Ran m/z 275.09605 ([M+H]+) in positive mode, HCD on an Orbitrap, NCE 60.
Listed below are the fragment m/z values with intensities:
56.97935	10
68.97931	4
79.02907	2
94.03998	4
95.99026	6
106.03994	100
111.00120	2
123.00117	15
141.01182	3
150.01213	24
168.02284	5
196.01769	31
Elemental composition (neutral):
C13H14N4OS
Structure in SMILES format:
C=CCN(C(=O)c1csc(-c2cnc[nH]2)n1)C1CC1
